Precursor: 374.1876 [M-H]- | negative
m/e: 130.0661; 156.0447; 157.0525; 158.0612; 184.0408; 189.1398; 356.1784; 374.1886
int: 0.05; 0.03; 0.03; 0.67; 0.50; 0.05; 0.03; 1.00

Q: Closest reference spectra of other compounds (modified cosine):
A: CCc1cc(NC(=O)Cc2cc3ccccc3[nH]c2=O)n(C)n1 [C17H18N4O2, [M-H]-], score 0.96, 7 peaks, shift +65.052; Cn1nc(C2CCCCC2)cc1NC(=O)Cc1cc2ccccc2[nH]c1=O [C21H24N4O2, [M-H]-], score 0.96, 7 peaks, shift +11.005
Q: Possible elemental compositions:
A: C23H25N3O2 (+0.5 ppm), C20H29ClF3N (+2.2 ppm), C16H30FN5S2 (+5.9 ppm), C17H33ClF3NS (-6.8 ppm); 59 CHNOPSFCl formulas within 10 ppm
Q: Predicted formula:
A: C23H25N3O2
Q: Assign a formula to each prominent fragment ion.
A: 189.1398 C12H17N2-, 184.0408 C11H6NO2-, 158.0612 C10H8NO-
Q: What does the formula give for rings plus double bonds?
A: 13
Q: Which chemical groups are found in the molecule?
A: amide, aniline nitrogen, benzene ring, pyridine
Q: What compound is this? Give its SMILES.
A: O=C(Cc1cc2ccccc2[nH]c1=O)Nc1cccc(N2CCCCCC2)c1
Q: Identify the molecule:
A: N-[3-(azepan-1-yl)phenyl]-2-(2-oxo-1,2-dihydroquinolin-3-yl)acetamide
Q: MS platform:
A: Bruker timsTOF Pro 2
Q: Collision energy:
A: stepped 20/40/60 eV
Q: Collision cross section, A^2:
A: 201.3
